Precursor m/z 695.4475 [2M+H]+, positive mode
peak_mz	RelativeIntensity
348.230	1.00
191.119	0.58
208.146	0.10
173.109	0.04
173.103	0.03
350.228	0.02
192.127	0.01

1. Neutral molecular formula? C19H29N3O3
2. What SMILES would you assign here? c1c(C(=O)NC2CCOC3(CCOC3)C2)c(C2CCCCC2)nn1C
3. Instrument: Bruker timsTOF Pro 2
4. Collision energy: 20/40/60 eV combined
5. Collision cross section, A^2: 271.9
